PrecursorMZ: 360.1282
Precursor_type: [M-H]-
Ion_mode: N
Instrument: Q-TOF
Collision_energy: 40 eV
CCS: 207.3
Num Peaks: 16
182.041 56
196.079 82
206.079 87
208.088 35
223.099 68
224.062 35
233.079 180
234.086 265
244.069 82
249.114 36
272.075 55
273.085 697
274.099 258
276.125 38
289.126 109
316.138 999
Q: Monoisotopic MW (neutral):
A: 361.1350
Q: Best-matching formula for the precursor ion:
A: C17H16F2N5O2-
Q: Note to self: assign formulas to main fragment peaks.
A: 316.138 C16H16F2N5-; 276.125 C16H14N5-; 272.075 C13H8F2N5-; 249.114 C15H13N4-
Q: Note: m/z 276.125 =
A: C16H14N5-
Q: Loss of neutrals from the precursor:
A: CO2 (carbon dioxide) to 316.138; C4H8O2 (C4H8O2) to 272.075
Q: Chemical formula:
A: C17H17F2N5O2
Q: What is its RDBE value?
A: 11
Q: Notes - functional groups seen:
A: carboxylic acid, pyridine, pyrazole
Q: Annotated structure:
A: CC(C)n1ncc2c(C(=O)O)cc(C=Cc3cn(C)nc3C(F)F)nc21
